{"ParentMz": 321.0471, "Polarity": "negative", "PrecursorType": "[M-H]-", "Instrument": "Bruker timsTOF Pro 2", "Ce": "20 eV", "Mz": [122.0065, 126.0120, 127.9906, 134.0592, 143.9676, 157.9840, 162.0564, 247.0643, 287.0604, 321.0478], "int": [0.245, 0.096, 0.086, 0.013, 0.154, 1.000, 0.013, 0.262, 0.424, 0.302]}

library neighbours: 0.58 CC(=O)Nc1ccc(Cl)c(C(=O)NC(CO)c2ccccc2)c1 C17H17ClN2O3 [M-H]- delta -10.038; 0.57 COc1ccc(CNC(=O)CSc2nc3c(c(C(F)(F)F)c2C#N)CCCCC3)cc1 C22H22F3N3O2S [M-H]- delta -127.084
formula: C15H15ClN2O2S
rdbe: 9
groups: amide, methoxy, thioether, benzene ring, pyridine, aryl chloride
smiles: COc1cccc(CNC(=O)CSc2ccc(Cl)cn2)c1
